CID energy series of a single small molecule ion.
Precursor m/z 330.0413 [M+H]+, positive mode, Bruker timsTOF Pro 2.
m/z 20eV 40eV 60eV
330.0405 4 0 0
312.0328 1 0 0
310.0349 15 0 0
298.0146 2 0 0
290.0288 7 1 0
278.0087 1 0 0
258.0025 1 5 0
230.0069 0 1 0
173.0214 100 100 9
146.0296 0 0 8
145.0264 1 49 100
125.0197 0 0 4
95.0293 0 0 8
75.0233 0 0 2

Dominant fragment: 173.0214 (C8H4F3O+) at low energy, 145.0264 (C7H4F3+) at high energy.
Propose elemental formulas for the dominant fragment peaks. 310.0349 C14H10F2NO3S+, 173.0214 C8H4F3O+, 145.0264 C7H4F3+
What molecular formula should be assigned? C14H10F3NO3S
Candidate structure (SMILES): COC(=O)c1csc(NC(=O)c2ccccc2C(F)(F)F)c1
